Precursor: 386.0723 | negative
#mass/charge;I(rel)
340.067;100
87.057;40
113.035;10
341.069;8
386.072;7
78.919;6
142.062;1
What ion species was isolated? [M+HCOO]-. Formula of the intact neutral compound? C14H20BrN3O2. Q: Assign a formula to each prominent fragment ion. 340.067 C14H19BrN3O2-, 113.035 C4H5N2O2-, 87.057 C3H7N2O-. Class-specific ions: 78.919 = bromide. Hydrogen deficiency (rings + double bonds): 6. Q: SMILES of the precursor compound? CNC(=O)CNC(=O)NCC(C)(C)c1cccc(Br)c1. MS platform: Bruker timsTOF Pro 2. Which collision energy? 20/40/60 eV combined. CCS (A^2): 185.8.
